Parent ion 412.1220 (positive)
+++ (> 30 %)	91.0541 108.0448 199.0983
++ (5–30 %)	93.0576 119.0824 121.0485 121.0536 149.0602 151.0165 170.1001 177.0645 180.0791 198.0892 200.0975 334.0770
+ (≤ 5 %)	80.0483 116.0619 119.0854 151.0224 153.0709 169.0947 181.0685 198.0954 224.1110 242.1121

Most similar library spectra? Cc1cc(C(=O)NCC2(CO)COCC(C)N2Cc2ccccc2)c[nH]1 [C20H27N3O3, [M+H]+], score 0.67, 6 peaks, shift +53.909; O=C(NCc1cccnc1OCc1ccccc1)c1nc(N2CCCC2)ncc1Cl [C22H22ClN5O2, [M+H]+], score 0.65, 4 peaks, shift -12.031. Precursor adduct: [M+H]+. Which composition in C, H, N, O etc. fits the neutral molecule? C22H21NO5S. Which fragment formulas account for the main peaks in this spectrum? 334.0770 C16H16NO5S+, 153.0709 C12H9+, 151.0224 C8H7OS+, 149.0602 C9H9O2+, 121.0536 C7H7NO+, 108.0448 C6H6NO+, 93.0576 C6H7N+, 91.0541 C7H7+. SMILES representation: O=C(O)CCc1ccc(S(=O)(=O)Nc2ccc(OCc3ccccc3)cc2)cc1. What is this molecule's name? 3-(4-{[4-(benzyloxy)phenyl]sulfamoyl}phenyl)propanoic acid. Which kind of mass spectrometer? Bruker timsTOF Pro 2. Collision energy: 40 eV. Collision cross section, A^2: 203.6.
